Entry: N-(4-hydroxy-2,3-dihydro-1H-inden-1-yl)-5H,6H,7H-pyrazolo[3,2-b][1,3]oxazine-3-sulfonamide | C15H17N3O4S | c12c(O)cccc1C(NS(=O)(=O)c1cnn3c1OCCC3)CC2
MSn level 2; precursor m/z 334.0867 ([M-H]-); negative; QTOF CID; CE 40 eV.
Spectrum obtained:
77.9660 : 30 "NO2S-" | 93.0465 : 9 "C5H5N2-" | 103.0548 : 3 "C8H7-" | 117.9839 : 2 "C2H2N2O2S-" | 123.0562 : 3 "C6H7N2O-" |
130.0431 : 14 "C4H8N3S-" | 131.0507 : 100 "C9H7O-" | 202.0294 : 25 "C6H8N3O3S-"
CCS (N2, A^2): 168.0
